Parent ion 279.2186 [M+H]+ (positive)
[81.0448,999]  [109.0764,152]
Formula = C15H26N4O
Fragments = 109.0764 C6H9N2+, 81.0448 C4H5N2+
Smiles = CCn1nccc1CN(C)CC(=O)NC1CCCCC1
Instrument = Bruker timsTOF Pro 2
Collision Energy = 60 eV
Ccs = 172.8
